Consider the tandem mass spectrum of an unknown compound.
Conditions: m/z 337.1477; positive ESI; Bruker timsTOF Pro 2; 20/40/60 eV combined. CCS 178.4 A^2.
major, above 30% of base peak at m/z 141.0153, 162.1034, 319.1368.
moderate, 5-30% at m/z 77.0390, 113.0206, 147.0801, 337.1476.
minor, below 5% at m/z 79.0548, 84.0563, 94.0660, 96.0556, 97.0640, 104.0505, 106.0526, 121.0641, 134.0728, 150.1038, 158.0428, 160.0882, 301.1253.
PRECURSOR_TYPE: [M+H]+
State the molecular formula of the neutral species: C16H18F2N4O2
Identify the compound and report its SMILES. Cc1nnc(C2CC(O)C(CNC(=O)c3ccc(F)c(F)c3)C2)[nH]1
